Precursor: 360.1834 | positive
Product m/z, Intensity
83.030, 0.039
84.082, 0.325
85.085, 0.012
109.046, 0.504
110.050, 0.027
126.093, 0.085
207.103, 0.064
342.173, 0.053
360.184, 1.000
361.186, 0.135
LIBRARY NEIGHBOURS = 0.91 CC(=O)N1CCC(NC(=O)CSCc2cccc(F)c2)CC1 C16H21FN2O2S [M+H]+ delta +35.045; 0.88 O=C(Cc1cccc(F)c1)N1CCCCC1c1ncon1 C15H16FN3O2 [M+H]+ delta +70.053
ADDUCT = [M+H]+
FORMULA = C18H22FN5O2
FRAGMENTS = 342.173 C18H21FN5O+, 126.093 C7H12NO+, 109.046 C7H6F+, 84.082 C5H10N+
DIAGNOSTIC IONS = 109.046 = fluorobenzyl
SMILES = CC1(C(=O)Nc2nnn(Cc3ccccc3F)c2C)CCN(C(C)=O)C1
INSTRUMENT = Bruker timsTOF Pro 2
COLLISION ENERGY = stepped 20/40/60 eV
CCS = 182.2
